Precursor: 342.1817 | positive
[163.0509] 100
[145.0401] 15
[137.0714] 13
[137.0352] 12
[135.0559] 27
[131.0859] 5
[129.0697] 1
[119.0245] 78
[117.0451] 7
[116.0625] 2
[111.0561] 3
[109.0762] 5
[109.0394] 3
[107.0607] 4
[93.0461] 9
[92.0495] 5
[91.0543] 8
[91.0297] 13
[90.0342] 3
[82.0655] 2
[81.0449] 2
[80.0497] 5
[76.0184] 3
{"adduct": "[M+H]+", "candidate_formulas": "C19H23N3O3 (+1.4 ppm), C9H21F2N9O3 (+2.6 ppm), C9H24FN9O2S (-3.9 ppm), C13H24N7O2P (+4.4 ppm), C14H29F2N3S2 (-7.8 ppm); 43 CHNOPSFCl formulas within 10 ppm", "formula": "C19H23N3O3", "fragments": "163.0509 C8H7N2O2+, 145.0401 C8H5N2O+, 137.0714 C7H9N2O+, 137.0352 C6H5N2O2+, 135.0559 C7H7N2O+, 119.0245 C6H3N2O+, 93.0461 C5H5N2+, 91.0297 C5H3N2+", "smiles": "COCCn1cc(NC(=O)NC2(C)Cc3ccccc3C2)ccc1=O", "instrument": "Bruker timsTOF Pro 2", "collision_energy": "60 eV", "ccs": "184.5"}
